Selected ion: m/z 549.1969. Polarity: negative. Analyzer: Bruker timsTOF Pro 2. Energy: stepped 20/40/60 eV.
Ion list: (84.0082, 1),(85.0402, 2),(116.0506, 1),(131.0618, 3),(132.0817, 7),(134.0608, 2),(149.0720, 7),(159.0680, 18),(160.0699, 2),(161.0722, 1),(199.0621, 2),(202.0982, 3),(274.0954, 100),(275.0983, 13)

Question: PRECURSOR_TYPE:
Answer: [2M-H]-
Question: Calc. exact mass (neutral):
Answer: 275.1018
Question: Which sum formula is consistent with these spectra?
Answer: C12H13N5O3
Question: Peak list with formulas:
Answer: 274.0954 C12H12N5O3-, 159.0680 C8H7N4-
Question: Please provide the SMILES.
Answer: Cc1ccccc1-c1nnn(CC(=O)NCC(=O)O)n1
